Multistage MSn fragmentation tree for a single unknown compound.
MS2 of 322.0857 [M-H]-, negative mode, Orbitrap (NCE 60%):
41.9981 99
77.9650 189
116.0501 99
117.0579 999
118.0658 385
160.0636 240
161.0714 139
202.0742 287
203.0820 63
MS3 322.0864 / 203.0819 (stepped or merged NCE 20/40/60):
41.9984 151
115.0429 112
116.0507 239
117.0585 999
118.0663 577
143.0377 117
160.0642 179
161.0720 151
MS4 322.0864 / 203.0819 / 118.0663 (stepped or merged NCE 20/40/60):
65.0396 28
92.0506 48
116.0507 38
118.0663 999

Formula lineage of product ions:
C14H16N3O4S-, minus C3H5NO2S gives C11H11N2O2-, minus C3H3NO2 gives C8H8N-
Q: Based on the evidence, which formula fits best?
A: C14H17N3O4S
Q: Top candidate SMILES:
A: O=C1CC(c2ccc(NS(=O)(=O)N3CCC3)cc2)CC(=O)N1
